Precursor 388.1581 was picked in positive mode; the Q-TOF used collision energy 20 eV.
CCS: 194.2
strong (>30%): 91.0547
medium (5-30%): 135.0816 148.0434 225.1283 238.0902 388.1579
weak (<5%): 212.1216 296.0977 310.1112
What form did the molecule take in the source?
[M+H]+
Determine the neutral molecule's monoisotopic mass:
387.1504
Ion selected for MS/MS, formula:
C21H26NO4S+
Propose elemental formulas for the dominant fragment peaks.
310.1112 C15H20NO4S+, 296.0977 C14H18NO4S+, 238.0902 C12H16NO2S+, 148.0434 C5H10NO2S+, 135.0816 C9H11O+, 91.0547 C7H7+
Suggest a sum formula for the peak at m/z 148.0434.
C5H10NO2S+
Which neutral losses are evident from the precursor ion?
C6H6 (benzene) to 310.1112, C7H8 (toluene) to 296.0977
Marker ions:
91.0547 = benzyl/tropylium
Formula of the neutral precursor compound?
C21H25NO4S
Note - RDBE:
10
Which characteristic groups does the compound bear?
amide, benzene ring
Which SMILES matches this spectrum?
Cc1cccc(C)c1OCC(=O)N(Cc1ccccc1)C1CCS(=O)(=O)C1
